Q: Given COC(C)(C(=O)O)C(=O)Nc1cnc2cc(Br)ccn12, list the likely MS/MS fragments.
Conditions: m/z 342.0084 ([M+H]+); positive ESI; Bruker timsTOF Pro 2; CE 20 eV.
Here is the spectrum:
211.982 11
237.961 7
281.988 8
296.003 7
298.019 100
342.009 39
